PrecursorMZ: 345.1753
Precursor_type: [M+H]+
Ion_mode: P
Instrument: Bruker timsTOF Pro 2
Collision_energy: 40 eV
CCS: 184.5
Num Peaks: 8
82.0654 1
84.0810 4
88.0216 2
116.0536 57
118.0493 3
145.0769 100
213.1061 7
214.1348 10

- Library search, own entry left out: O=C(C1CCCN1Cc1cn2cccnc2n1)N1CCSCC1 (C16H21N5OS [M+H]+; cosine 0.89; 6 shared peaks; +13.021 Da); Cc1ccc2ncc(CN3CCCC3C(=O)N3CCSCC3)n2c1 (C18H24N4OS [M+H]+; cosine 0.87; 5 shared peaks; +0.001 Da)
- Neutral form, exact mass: 344.1671
- Neutral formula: C18H24N4OS
- Fragment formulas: 214.1348 C13H16N3+, 213.1061 C10H17N2OS+, 145.0769 C9H9N2+, 116.0536 C5H10NS+, 84.0810 C5H10N+
- Annotated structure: Cn1c(CN2CCCC2C(=O)N2CCSCC2)nc2ccccc21
